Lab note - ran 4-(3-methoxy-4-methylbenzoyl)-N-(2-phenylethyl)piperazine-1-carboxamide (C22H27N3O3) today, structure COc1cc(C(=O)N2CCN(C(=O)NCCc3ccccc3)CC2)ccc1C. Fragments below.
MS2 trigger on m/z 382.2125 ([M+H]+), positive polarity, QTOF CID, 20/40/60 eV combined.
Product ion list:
Peak|m/e|Abundance
1|149.0605|100
2|235.1454|38
3|91.0543|17
4|121.0651|14
5|382.2138|5
6|77.0389|4
7|106.0415|2
CCS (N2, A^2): 187.0
